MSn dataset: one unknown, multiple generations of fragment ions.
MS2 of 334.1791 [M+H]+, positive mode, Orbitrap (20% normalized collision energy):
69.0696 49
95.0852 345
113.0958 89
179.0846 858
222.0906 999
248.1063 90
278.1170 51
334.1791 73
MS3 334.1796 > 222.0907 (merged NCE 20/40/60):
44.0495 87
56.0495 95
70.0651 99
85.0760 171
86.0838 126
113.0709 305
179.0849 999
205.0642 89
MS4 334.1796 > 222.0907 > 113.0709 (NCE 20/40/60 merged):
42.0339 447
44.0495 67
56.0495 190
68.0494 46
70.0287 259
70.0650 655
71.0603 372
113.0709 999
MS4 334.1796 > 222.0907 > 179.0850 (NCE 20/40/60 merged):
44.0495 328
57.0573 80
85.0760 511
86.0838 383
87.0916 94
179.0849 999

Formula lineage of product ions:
C14H28N3O4S+ -(C7H12O)-> C7H16N3O3S+ -(C2H7NO2S)-> C5H9N2O+
C14H28N3O4S+ -(C7H12O)-> C7H16N3O3S+ -(CHNO)-> C6H15N2O2S+
{"formula": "C14H27N3O4S", "smiles": "CCS(=O)(=O)N1CCN(C(=O)NC2CCOC(C)(C)C2)CC1"}
